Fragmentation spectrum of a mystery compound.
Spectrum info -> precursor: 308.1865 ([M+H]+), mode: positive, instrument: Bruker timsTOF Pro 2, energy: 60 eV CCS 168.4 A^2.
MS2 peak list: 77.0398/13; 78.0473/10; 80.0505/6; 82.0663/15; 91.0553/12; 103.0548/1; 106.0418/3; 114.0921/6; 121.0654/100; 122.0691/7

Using [M+H]+, the arithmetic 308.1865 - 1.0073 gives 307.1792 Da for M.
Of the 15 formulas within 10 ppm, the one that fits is C17H25NO4 (+2.8 ppm, RDBE 6).
The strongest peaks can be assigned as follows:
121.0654 C8H9O+, loss of C9H17NO3; methoxybenzyl
114.0921 C6H12NO+, loss of C11H14O3
91.0553 C7H7+, loss of C10H19NO4; benzyl/tropylium
82.0663 C5H8N+, loss of C12H18O4
80.0505 C5H6N+, loss of C12H20O4
78.0473 C6H6+, loss of C11H20NO4
77.0398 C6H5+, loss of C11H21NO4; phenyl
For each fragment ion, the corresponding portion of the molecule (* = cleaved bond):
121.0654 *Cc1ccc(OC)cc1
91.0553 *Cc1ccc(*)cc1
78.0473 *c1ccc(*)cc1
77.0398 *c1ccc(*)cc1
Assigned: 1-[(2S,4R)-4-methoxy-2-(methoxymethyl)pyrrolidin-1-yl]-3-(4-methoxyphenyl)propan-1-one / C17H25NO4 / COCC1CC(OC)CN1C(=O)CCc1ccc(OC)cc1
